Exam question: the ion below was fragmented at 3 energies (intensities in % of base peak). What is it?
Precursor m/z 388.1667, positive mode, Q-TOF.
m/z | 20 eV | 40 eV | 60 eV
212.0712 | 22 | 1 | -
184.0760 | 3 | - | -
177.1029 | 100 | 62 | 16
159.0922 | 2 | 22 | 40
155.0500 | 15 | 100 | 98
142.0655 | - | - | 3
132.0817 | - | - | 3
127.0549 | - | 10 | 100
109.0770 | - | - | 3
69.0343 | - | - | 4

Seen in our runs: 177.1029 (C10H13N2O+) tops the low-energy scan, 127.0549 (C10H7+) tops the high-energy scan.
Q: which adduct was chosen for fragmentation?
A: [M+H]+
Q: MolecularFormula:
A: C23H21N3O3
Q: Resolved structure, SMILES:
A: O=C(CNC(=O)c1ccc2ccccc2c1)Nc1ccccc1N1CCCC1=O
